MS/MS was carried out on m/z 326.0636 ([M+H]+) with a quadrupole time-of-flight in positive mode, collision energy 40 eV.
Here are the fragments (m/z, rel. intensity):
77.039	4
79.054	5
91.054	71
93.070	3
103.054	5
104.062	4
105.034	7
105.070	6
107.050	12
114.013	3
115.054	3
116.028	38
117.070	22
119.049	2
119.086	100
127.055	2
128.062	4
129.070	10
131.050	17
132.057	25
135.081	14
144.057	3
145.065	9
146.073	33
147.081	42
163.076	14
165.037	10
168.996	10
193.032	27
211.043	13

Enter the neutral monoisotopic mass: 325.0555. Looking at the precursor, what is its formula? C13H16N3O3S2+. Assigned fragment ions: 193.032 C10H9O2S+, 147.081 C10H11O+, 119.086 C9H11+, 116.028 C3H6N3S+, 91.054 C7H7+. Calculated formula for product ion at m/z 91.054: C7H7+. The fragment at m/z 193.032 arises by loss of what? C3H7N3OS. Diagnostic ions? 91.054 = benzyl/tropylium. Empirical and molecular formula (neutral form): C13H15N3O3S2. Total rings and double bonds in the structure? 8. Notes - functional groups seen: aniline nitrogen; sulfonamide; benzene ring. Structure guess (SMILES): CC1(C)Cc2cccc(S(=O)(=O)N(C)c3nncs3)c2O1.
